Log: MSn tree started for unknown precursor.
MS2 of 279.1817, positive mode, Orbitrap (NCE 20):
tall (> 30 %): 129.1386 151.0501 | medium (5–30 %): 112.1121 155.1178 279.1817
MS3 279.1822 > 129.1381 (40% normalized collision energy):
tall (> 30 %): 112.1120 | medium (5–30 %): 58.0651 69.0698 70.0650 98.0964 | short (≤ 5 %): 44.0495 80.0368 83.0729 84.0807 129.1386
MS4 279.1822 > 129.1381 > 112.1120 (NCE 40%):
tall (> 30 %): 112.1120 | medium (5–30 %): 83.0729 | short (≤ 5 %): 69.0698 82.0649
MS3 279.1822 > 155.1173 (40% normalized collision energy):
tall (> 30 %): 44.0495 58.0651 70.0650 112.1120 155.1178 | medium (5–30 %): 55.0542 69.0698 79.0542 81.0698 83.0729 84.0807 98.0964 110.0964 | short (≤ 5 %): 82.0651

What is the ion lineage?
C14H23N4O2+ -(C7H6N2O2)-> C7H17N2+ -(H3N)-> C7H14N+
C14H23N4O2+ -(C6H8N2O)-> C8H15N2O+
{"adduct": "[M+H]+", "formula": "C14H22N4O2", "smiles": "COc1ccc(NC(=O)NCC2CCN(C)CC2)cn1"}
